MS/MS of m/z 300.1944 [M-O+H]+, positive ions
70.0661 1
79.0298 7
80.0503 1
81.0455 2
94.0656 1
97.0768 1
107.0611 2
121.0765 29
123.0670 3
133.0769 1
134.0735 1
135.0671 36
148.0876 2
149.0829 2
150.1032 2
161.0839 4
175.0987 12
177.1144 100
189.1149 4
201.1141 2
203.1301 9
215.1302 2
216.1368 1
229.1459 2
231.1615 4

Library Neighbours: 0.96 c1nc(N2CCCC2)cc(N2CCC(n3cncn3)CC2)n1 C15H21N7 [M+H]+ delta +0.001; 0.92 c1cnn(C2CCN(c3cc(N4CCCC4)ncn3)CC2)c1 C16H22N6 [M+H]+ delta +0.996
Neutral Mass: 315.1834
Formula: C19H25NO3
Smiles: COc1cccc(CC2(C(=O)N3CC(O)C3)CC3CCC2C3)c1
Instrument: Bruker timsTOF Pro 2
Collision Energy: 60 eV
Ccs: 176.1
